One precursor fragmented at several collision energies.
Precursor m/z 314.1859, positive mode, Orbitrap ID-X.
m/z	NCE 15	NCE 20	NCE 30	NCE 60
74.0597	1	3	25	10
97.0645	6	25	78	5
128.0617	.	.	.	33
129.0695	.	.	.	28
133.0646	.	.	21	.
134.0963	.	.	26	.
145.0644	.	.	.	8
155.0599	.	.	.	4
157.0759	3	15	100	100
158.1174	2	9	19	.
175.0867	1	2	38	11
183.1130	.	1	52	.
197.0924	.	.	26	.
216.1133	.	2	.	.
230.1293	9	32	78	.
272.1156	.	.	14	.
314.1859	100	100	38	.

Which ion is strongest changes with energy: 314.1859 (C18H24N3O2+) at the low end, 157.0759 (C10H9N2+) at the high end.
{"adduct": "[M+H]+", "formula": "C18H23N3O2", "smiles": "c1ccc(-c2cc(CN3CCOC4(CCCOC4)C3)[nH]n2)cc1"}
